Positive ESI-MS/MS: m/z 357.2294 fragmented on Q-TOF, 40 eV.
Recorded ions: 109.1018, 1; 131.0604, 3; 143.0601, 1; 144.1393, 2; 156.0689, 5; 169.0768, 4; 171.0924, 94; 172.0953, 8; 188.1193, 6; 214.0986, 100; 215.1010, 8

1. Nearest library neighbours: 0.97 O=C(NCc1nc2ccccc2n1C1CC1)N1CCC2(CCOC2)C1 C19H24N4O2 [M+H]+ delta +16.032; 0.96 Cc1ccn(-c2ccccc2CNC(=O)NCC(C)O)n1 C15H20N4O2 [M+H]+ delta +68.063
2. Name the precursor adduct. [M+H]+
3. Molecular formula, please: C20H28N4O2
4. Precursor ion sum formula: C20H29N4O2+
5. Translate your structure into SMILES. c12ccccc1n(C1CC1)c(CNC(=O)NCC1(C)CCCCC1O)n2
6. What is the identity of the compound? 3-[(1-cyclopropyl-1H-1,3-benzodiazol-2-yl)methyl]-1-[(2-hydroxy-1-methylcyclohexyl)methyl]urea
